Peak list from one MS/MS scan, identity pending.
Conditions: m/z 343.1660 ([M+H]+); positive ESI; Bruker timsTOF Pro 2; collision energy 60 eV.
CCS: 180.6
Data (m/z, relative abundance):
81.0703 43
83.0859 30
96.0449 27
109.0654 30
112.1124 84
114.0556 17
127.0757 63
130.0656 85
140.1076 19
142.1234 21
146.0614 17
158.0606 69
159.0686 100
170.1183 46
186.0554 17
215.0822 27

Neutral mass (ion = [M+H]+): 343.1660 - 1.0073 = 342.1587 Da.
10 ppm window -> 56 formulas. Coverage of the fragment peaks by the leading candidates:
C12H22N8O2S +0.2 ppm, 94%
C19H22N2O4 +2.2 ppm, 100%
C13H23N6O3P +5.3 ppm, 94%
C12H19FN8O3 +6.7 ppm, 94%
In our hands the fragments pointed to C19H22N2O4: +2.2 ppm, RDBE 10.
Fragments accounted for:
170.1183 C9H16NO2+, loss of C10H7NO2
159.0686 C10H9NO+, loss of C9H14NO3
158.0606 C10H8NO+, loss of C9H15NO3
130.0656 C9H8N+, loss of C10H15NO4
127.0757 C7H11O2+, loss of C12H12N2O2
112.1124 C7H14N+, loss of C12H9NO4
109.0654 C7H9O+, loss of C12H14N2O3
83.0859 C6H11+, loss of C13H12N2O4
81.0703 C6H9+, loss of C13H14N2O4
Pretty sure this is 1-[2-(4-oxo-1,4-dihydroquinolin-1-yl)acetyl]-3-(propan-2-yl)pyrrolidine-3-carboxylic acid, C19H22N2O4, SMILES c1cccc2c1c(=O)ccn2CC(=O)N1CCC(C(=O)O)(C(C)C)C1.
